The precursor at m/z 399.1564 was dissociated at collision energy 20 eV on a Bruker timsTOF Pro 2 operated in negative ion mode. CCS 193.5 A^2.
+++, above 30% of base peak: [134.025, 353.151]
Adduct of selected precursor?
[M+HCOO]-
Elemental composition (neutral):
C20H22N2O4
rdbe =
11
Report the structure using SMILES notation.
CCOc1cccc(CNC(=O)CCCn2c(=O)oc3ccccc32)c1
